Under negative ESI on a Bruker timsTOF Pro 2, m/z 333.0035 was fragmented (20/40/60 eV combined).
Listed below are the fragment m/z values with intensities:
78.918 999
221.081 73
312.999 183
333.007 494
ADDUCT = [M-H]-
NEUTRAL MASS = 334.0117
FORMULA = C15H12BrFN2O
FRAGMENTS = 312.999 C15H10BrN2O-; 78.918 Br-
SMILES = O=C(Nc1ccncc1F)C1(c2cccc(Br)c2)CC1
